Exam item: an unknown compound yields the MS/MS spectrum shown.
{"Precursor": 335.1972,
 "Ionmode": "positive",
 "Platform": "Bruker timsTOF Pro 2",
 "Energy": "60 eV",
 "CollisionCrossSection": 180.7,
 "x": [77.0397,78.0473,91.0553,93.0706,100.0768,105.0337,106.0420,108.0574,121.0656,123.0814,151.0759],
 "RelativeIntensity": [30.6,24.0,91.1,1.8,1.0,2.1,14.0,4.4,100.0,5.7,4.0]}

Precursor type [M+H]+; M(neutral) = 335.1972 - 1.0073 = 334.1899 Da.
There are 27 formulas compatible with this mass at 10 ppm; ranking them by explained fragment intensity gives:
C18H26N2O4 +2.0 ppm, 100%
C12H27N6O3P +5.1 ppm, 100%
C16H23FN6O -5.4 ppm, 100%
Equal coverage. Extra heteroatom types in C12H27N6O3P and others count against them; C18H26N2O4 stands (+2.0 ppm, RDBE 7).
Reading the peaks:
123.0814 C8H11O+, loss of C10H16N2O3
121.0656 C8H9O+, loss of C10H18N2O3
108.0574 C7H8O+, loss of C11H19N2O3
106.0420 C7H6O+, loss of C11H21N2O3
91.0553 C7H7+, loss of C11H20N2O4; benzyl/tropylium
78.0473 C6H6+, loss of C12H21N2O4
77.0397 C6H5+, loss of C12H22N2O4; phenyl
Which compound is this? N-cyclopropyl-N-[(2,5-dimethoxyphenyl)methyl]-4-methylmorpholine-2-carboxamide, C18H26N2O4, SMILES C1CN(C)CC(C(=O)N(Cc2cc(OC)ccc2OC)C2CC2)O1.
